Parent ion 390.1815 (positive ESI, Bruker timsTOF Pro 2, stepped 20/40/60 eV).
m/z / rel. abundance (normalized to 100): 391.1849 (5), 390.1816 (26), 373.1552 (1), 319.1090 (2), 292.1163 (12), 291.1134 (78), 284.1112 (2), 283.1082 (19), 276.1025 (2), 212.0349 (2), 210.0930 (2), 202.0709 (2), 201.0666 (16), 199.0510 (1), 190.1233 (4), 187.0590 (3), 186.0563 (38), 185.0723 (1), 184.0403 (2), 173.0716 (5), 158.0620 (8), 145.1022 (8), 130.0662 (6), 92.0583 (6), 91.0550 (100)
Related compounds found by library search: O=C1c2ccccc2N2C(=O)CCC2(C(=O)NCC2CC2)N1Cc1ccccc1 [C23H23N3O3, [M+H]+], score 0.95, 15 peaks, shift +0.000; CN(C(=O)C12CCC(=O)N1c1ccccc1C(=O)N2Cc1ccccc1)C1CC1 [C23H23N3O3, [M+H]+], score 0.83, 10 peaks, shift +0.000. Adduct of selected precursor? [M+H]+. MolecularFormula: C23H23N3O3. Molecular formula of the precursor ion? C23H24N3O3+. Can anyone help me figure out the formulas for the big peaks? 291.1134 C18H15N2O2+; 283.1082 C16H15N2O3+; 201.0666 C11H9N2O2+; 186.0563 C11H8NO2+; 173.0716 C10H9N2O+; 158.0620 C10H8NO+; 130.0662 C9H8N+; 91.0550 C7H7+. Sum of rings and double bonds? 14. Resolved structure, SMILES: C=C(C)CNC(=O)C12CCC(=O)N1c1ccccc1C(=O)N2Cc1ccccc1. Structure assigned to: 4-benzyl-N-(2-methylprop-2-en-1-yl)-1,5-dioxo-1H,2H,3H,3aH,4H,5H-pyrrolo[1,2-a]quinazoline-3a-carboxamide.
